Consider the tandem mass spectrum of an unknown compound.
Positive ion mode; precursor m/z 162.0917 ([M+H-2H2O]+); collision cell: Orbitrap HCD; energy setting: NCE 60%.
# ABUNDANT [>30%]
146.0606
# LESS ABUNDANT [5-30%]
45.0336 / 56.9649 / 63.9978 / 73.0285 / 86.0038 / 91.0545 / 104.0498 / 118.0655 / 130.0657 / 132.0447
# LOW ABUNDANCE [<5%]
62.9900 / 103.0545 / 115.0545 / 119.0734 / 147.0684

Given [M+H-2H2O]+, one obtains M = 162.0917 + 35.0139 = 197.1056 Da.
3 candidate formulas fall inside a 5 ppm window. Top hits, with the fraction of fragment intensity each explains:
C10H15NO3 +1.8 ppm, 84%
C7H16FNO4 -4.0 ppm, 13%
The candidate C10H15NO3 wins on explained fragment intensity; error +1.8 ppm, RDBE 4.
Taking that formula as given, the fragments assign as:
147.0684 C9H9NO+, loss of CH3
146.0606 C9H8NO+, loss of CH4
132.0447 C8H6NO+, loss of C2H6
119.0734 C8H9N+, loss of C2H3O
118.0655 C8H8N+, loss of C2H4O
104.0498 C7H6N+, loss of C3H6O
91.0545 C7H7+, loss of C3H5NO
45.0336 C2H5O+, loss of C8H7N
ID: O=C(O)C1CC(=O)N(C2CCCC2)C1  FORMULA: C10H15NO3
